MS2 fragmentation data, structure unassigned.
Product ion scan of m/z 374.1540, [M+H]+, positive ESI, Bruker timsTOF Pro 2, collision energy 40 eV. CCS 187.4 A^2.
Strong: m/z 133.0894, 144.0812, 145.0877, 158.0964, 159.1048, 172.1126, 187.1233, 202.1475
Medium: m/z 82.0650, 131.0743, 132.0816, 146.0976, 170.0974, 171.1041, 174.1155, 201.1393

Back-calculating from [M+H]+, 374.1540 - 1.0073 yields a neutral mass of 373.1467 Da.
Note: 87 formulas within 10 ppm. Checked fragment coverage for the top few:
C19H21ClFN5 -0.6 ppm, 100%
C17H17F2N7O +1.2 ppm, 100%
C14H18F3N7O2 -1.8 ppm, 100%
C19H23N3O3S +1.9 ppm, 100%
C20H16FN7 +4.3 ppm, 100%
The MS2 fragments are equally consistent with C19H23N3O3S and with C20H16FN7; C19H23N3O3S is the formula (+1.9 ppm, RDBE 10).
The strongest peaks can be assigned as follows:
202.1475 C13H18N2+, loss of C6H6NO3S
187.1233 C12H15N2+, loss of C7H9NO3S
158.0964 C11H12N+, loss of C8H12N2O3S
144.0812 C10H10N+, loss of C9H14N2O3S
133.0894 C9H11N+, loss of C10H13N2O3S
The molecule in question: 5-({2,8-dimethyl-1H,2H,3H,4H,4aH,5H,9bH-pyrido[4,3-b]indol-5-yl}sulfonyl)-2-methoxypyridine (C19H23N3O3S), SMILES COc1ccc(S(=O)(=O)N2c3ccc(C)cc3C3CN(C)CCC32)cn1.
